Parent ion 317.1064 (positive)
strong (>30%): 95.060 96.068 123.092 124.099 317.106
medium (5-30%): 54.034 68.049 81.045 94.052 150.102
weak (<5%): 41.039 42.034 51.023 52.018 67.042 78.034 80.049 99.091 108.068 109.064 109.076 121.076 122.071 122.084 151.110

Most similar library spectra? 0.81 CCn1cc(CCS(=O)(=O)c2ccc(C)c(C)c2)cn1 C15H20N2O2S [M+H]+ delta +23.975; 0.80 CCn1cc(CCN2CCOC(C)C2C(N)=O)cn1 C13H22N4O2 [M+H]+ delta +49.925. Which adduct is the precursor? [M+H]+. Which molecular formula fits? C15H16N4O2S. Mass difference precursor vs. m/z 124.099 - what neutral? C8H5N2O2S. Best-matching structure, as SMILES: C(C)n1cnc2c1CN(S(=O)(=O)c1ccc(C#N)cc1)CC2. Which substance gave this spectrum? 4-({3-ETHYL-3H,4H,5H,6H,7H-IMIDAZO[4,5-C]PYRIDIN-5-YL}SULFONYL)BENZONITRILE. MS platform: Orbitrap ID-X, MSn scans merged into one pseudo-MS2. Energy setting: stepped or merged NCE 20/40/45/60.
